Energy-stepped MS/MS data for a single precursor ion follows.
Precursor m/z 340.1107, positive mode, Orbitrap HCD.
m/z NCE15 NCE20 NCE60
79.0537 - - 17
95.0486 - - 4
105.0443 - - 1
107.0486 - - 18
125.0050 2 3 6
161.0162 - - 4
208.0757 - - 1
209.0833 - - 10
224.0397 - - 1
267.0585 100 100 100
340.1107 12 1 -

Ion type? [M+H]+. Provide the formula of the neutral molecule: C18H17N3O2S. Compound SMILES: CCC(=O)NC(=S)Nc1ccc(-c2nc3cc(C)ccc3o2)cc1.
